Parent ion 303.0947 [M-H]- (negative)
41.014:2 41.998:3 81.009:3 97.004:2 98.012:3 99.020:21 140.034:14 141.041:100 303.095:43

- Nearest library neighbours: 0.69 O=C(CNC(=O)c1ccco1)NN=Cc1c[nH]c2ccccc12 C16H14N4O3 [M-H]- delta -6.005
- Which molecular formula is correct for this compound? C10H16N4O7
- Assign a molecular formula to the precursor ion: C10H15N4O7-
- Assign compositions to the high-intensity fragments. 141.041 C4H5N4O2-, 140.034 C4H4N4O2-
- Chemotaxonomic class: Organic oxygen compounds > Organooxygen compounds
- Chemical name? Vicine
- Structure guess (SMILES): Nc1nc(=O)c(OC2OC(CO)C(O)C(O)C2O)c(N)[nH]1
- Which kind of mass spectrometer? Orbitrap ID-X
- Energy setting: merged NCE 20/30/60
